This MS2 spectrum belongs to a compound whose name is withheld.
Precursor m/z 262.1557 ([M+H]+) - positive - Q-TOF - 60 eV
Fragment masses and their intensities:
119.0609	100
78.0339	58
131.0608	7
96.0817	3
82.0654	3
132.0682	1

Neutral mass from [M+H]+: 262.1557 - 1.0073 = 261.1484 Da.
10 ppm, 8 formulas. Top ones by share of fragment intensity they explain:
C14H19N3O2 +2.7 ppm, 100%
C12H24NO3P -3.7 ppm, 67%
C13H24ClNO2 -4.3 ppm, 67%
C14H19N3O2 (+2.7 ppm, RDBE 7) gives the best fit to the product ions.
Interpretation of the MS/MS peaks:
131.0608 C8H7N2+, loss of C6H13NO2
119.0609 C7H7N2+, loss of C7H13NO2
96.0817 C6H10N+, loss of C8H10N2O2
78.0339 C5H4N+, loss of C9H16N2O2
These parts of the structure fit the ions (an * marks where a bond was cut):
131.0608 *Cc1cnc2ccccn12
119.0609 *c1cnc2ccccn12
Taken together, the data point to OC1(CNCc2cnc3ccccn23)CCOCC1 (C14H19N3O2).
